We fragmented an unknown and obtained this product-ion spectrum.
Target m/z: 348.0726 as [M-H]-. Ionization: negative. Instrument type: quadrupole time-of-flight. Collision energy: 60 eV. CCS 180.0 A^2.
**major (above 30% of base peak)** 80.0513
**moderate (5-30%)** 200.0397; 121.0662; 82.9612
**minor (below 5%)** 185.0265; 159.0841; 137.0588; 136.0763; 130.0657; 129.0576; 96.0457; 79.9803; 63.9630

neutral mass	349.0796
precursor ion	C14H16F2NO5S-
formula	C14H17F2NO5S
rdbe	6
smiles	COCc1cc(C(=O)O)cc(S(=O)(=O)NC2(C)CC(F)(F)C2)c1
